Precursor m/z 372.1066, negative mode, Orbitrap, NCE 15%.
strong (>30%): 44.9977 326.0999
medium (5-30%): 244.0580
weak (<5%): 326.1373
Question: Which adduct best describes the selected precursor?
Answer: [M+HCOO]-
Question: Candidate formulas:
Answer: C7H18F4N5O3P (+0.2 ppm), C16H16F3NO3 (+0.5 ppm), C11H14FN7O4 (-2.2 ppm), C11H19F6NOS (-2.3 ppm); 30 CHNOPSFCl formulas within 5 ppm
Question: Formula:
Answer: C16H16F3NO3
Question: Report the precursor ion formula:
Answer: C17H17F3NO5-
Question: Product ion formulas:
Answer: 326.0999 C16H15F3NO3-; 244.0580 C14H8F2NO-
Question: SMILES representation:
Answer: CC(O)(CNC(=O)c1ccccc1C(F)(F)F)Cc1ccco1
